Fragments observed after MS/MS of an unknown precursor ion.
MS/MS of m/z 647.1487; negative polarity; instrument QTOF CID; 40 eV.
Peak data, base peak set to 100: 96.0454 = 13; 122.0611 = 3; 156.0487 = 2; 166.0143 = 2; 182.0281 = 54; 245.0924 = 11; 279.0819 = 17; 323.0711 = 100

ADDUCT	[2M-H]-
NEUTRAL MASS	324.0780
PRECURSOR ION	C28H31N4O10S2-
FORMULA	C14H16N2O5S
RDBE	8
SMILES	CC12CCC(=O)N1C(C(=O)NCc1ccc(C(=O)O)o1)CS2
